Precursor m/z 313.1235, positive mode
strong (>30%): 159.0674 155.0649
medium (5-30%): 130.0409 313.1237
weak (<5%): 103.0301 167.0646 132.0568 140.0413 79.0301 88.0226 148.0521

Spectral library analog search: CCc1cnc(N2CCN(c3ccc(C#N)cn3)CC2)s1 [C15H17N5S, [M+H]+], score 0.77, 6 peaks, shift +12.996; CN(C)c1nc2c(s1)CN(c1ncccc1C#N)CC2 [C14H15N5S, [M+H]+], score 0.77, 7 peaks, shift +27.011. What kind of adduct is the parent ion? [M+H]+. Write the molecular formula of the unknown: C15H16N6S. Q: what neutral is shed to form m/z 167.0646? C7H6N4. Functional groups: pyridine; thiazole. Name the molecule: N,N-dimethyl-5-{pyrido[2,3-b]pyrazin-6-yl}-4H,5H,6H,7H-[1,3]thiazolo[5,4-c]pyridin-2-amine. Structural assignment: CN(C)c1nc2c(s1)CN(c1ccc3nccnc3n1)CC2. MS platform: Bruker timsTOF Pro 2. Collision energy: 20/40/60 eV combined. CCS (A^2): 174.2.
